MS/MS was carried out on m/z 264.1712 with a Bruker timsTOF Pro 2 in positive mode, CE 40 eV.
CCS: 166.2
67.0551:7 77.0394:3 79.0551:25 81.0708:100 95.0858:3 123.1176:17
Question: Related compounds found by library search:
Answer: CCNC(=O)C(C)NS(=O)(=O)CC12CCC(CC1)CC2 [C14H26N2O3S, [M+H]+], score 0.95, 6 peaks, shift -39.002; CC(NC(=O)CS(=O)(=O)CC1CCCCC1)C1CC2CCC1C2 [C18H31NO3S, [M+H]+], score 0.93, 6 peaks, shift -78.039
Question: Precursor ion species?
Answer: [M+H-H2O]+
Question: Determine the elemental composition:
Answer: C14H23N3O3
Question: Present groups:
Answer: amide, alcohol
Question: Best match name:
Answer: 2-(1-hydroxycyclohexyl)-N-[(3-methyl-1,2,4-oxadiazol-5-yl)methyl]butanamide
Question: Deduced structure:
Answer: CCC(C(=O)NCc1nc(C)no1)C1(O)CCCCC1
